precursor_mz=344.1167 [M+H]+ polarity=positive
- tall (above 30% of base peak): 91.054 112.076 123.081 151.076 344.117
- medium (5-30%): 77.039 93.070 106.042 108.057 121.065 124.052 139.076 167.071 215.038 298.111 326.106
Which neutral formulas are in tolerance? C15H21NO6S (+1.4 ppm), C13H18ClF4N3O (+5.7 ppm), C11H15ClFN9O (+6.4 ppm), C12H25NO6S2 (-8.5 ppm), C13H16ClF2N7 (-8.6 ppm); 70 CHNOPSFCl formulas within 10 ppm
Give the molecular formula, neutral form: C15H21NO6S
Detected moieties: carboxylic acid, methoxy, sulfonamide, benzene ring, piperidine
2D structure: COc1cc(S(=O)(=O)N2CCC(C(=O)O)CC2)c(OC)cc1C
Instrument: Bruker timsTOF Pro 2
Energy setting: 20/40/60 eV combined
Collision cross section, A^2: 174.9
